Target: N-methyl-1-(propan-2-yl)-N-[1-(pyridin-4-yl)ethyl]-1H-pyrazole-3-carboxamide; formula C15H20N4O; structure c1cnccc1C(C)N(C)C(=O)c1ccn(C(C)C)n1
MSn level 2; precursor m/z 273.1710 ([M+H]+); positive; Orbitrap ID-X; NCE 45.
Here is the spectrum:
80.0495:13[C5H6N+] 95.0241:27[C4H3N2O+] 106.0652:15[C7H8N+] 121.0761:88[C7H9N2+] 135.0919:13[C8H11N2+] 136.0997:100[C8H12N2+]
